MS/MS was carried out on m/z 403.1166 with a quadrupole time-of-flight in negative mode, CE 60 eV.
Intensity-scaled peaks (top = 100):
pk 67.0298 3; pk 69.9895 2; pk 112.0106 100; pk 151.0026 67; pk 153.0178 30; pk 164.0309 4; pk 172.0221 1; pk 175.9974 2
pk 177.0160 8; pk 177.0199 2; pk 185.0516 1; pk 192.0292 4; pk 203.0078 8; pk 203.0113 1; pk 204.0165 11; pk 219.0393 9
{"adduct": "[M-H]-", "neutral_mass": "404.1231", "fragments": "219.0393 C11H8FN2S-; 203.0078 C10H4FN2S-; 112.0106 C4H4N2S-", "formula": "C18H18F2N6OS", "rdbe": "12", "groups": "urea; benzene ring; thiazole; aryl fluoride", "smiles": "Cc1nc(NC(=O)NCc2nnc3n2CCC3)sc1Cc1ccc(F)cc1F"}
